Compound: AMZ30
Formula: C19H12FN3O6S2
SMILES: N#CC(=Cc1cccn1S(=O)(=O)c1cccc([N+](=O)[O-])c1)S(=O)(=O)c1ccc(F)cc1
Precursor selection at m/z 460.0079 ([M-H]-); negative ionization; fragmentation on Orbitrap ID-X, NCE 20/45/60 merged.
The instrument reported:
460.0065  100
413.0058  3
300.0073  23
273.0128  4
236.0460  4
209.0514  4
158.9920  23
95.0299  8
